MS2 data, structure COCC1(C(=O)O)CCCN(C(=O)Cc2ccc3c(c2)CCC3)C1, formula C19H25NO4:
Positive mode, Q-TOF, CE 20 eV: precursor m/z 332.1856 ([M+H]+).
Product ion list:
96.081:7[C6H10N+] 124.077:4[C7H10NO+] 128.108:14[C7H14NO+] 131.087:6[C10H11+] 156.103:18[C8H14NO2+] 174.113:60[C8H16NO3+] 254.155:10[C17H20NO+] 282.150:5[C18H20NO2+] 286.181:25[C18H24NO2+] 314.176:29[C19H24NO3+] 332.186:100[C19H26NO4+]
